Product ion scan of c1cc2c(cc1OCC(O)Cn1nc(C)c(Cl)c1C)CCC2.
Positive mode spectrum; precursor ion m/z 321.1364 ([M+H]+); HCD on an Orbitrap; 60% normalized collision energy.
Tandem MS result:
**over 30%** 131.0367 [C5H8ClN2+] / 143.0368 [C6H8ClN2+] / 187.0632 [C8H12ClN2O+]
**5 to 30%** 91.0538 [C7H7+] / 117.0695 [C9H9+] / 145.0644 [C10H9O+] / 145.1009 [C11H13+] / 169.0525 [C8H10ClN2+]
